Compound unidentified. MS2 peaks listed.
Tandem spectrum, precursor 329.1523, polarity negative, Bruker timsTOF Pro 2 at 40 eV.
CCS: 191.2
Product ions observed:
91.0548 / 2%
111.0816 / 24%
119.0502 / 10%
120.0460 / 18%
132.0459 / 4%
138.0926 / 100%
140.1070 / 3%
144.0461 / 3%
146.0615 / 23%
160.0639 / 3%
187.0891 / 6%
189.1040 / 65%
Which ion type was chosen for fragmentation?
[M-H]-
Assigned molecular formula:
C18H22N2O4
Report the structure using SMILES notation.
O=C(O)c1cccc(C(=O)N2CCN(C(=O)C3CCCC3)CC2)c1
Title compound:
3-(4-cyclopentanecarbonylpiperazine-1-carbonyl)benzoic acid
